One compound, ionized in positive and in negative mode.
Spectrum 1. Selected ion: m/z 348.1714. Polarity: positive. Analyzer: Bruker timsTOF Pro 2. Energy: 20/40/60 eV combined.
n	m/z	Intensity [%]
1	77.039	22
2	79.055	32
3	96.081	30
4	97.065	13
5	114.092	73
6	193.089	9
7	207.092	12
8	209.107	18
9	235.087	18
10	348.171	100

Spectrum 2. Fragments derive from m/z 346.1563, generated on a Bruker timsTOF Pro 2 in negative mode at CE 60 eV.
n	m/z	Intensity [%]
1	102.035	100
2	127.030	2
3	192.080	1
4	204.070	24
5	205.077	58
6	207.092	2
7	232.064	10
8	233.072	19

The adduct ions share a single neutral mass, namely 347.1641 from 348.1714 as [M+H]+, 347.1636 from 346.1563 as [M-H]-.
FORMULA: C21H21N3O2
FRAGMENTS: from the [M-H]- precursor, 233.072 C15H9N2O-; 232.064 C15H8N2O-; 205.077 C14H9N2-; 102.035 C7H4N-
SMILES: C1(CO)C2CN(C(=O)Nc3c(-c4ccccc4)[nH]c4ccccc34)CC12
NAME: (1R,5S,6R)-6-(hydroxymethyl)-N-(2-phenyl-1H-indol-3-yl)-3-azabicyclo[3.1.0]hexane-3-carboxamide
